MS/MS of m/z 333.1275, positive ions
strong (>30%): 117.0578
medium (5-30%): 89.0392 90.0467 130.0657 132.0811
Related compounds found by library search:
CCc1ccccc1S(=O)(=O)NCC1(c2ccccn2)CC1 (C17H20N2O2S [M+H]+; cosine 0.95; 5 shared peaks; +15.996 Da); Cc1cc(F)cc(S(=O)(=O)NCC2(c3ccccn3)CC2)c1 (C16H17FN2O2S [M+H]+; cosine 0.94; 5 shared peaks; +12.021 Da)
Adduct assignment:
[M+H]+
Formula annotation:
C17H20N2O3S
Assigned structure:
COCc1cccc(S(=O)(=O)NCC2(c3ccccn3)CC2)c1
Instrument:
Bruker timsTOF Pro 2
CE:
60 eV
Collision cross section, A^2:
178.0
